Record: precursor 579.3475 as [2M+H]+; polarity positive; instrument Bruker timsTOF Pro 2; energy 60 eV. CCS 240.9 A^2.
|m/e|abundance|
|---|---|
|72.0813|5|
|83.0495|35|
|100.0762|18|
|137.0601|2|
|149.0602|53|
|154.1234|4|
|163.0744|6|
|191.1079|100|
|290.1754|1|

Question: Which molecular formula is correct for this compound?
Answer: C17H23NO3
Question: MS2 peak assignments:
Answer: 191.1079 C12H15O2+, 163.0744 C10H11O2+, 149.0602 C9H9O2+, 100.0762 C5H10NO+, 83.0495 C5H7O+
Question: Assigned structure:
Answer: C(NC(=O)C1CC1C)C(C)(C)c1ccc2c(c1)OCCO2
